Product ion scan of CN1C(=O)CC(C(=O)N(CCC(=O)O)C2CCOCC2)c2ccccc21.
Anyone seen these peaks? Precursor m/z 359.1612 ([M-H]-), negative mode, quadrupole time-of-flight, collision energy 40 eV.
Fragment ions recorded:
abundant (above 30% of base peak): m/z 158.062 [C10H8NO-] 160.077 [C10H10NO-] 172.098 [C8H14NO3-]
less abundant (5-30%): m/z 100.077 [C5H10NO-] 103.057 [C8H7-] 130.067 [C9H8N-] 186.056 [C11H8NO2-] 287.139 [C16H19N2O3-]
low abundance (below 5%): m/z 132.081 [C9H10N-]
